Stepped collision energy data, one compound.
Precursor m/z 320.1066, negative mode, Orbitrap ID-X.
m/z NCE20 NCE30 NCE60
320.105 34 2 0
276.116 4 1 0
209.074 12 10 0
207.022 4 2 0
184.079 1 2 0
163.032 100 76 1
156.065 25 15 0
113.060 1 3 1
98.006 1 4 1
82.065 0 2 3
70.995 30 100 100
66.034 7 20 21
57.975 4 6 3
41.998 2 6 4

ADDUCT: [M-H]-
FRAGMENTS: 209.074 C10H13N2OS-, 163.032 C8H7N2S-, 156.065 C7H10NO3-
FORMULA: C15H19N3O3S
SMILES: Cc1nc(-n2cccc2)sc1C(=O)NC(CC(C)C)C(=O)O
NAME: EiM08-09945
